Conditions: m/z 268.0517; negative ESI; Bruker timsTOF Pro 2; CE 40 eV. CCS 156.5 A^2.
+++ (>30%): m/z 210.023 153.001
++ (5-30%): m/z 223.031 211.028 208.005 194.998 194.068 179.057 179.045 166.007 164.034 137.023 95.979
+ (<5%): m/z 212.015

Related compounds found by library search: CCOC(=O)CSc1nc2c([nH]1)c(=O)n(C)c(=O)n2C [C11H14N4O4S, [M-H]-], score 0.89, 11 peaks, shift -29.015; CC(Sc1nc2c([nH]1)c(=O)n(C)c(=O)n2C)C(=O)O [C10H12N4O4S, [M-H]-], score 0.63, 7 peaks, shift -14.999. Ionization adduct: [M-H]-. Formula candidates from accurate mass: C9H11N5O3S (+2.7 ppm), C7H13FN3O5P (+4.8 ppm), C10H12N3O4P (+9.0 ppm); 28 CHNOPSFCl formulas within 10 ppm. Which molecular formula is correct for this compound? C9H11N5O3S. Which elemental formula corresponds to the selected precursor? C9H10N5O3S-. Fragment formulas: 223.031 C8H7N4O2S-; 194.998 C6H3N4O2S-; 179.057 C7H7N4O2-. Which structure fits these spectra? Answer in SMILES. Cn1c(=O)c2[nH]c(SCC(N)=O)nc2n(C)c1=O. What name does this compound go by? 2-[(1,3-dimethyl-2,6-dioxo-2,3,6,7-tetrahydro-1H-purin-8-yl)sulfanyl]acetamide.
